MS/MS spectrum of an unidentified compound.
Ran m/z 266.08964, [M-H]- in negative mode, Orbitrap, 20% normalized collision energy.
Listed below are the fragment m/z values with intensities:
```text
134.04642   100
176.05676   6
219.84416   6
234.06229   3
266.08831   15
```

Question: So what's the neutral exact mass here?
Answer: 267.0968
Question: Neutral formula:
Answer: C10H13N5O4
Question: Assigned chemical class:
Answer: Purine nucleosides
Question: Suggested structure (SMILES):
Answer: Nc1ncnc2c1ncn2C1OC(CO)C(O)C1O
